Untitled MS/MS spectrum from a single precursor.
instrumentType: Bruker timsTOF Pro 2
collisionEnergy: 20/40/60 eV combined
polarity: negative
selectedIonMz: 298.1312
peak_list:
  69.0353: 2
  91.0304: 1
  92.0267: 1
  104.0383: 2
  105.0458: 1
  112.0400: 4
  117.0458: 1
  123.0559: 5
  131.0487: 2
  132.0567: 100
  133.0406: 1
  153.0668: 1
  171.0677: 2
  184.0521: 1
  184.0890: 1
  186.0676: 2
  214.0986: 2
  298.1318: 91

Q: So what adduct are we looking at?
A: [M-H]-
Q: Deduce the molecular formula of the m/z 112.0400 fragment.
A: C5H6NO2-
Q: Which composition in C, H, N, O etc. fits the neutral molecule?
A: C15H17N5O2
Q: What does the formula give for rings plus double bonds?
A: 10
Q: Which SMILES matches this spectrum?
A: Cc1cc(NCC2CCOC2c2nc(C)no2)c(C#N)cn1
Q: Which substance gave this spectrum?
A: 6-methyl-4-({[(2S,3S)-2-(3-methyl-1,2,4-oxadiazol-5-yl)oxolan-3-yl]methyl}amino)pyridine-3-carbonitrile
